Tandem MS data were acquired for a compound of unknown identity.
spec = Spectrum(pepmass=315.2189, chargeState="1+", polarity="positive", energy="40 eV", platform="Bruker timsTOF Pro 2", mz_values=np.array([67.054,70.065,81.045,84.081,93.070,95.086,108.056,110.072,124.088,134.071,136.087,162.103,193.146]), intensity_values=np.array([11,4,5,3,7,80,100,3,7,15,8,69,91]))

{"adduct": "[M+H]+", "neutral_mass": "314.2107", "precursor_ion": "C18H27N4O+", "fragments": "193.146 C10H17N4+, 162.103 C9H12N3+, 134.071 C7H8N3+, 108.056 C5H6N3+, 95.086 C7H11+", "formula": "C18H26N4O", "rdbe": "8", "groups": "amide, aniline nitrogen, piperidine", "smiles": "CC1CC=CCC1C(=O)N(C)C1CCN(c2cccnn2)CC1"}
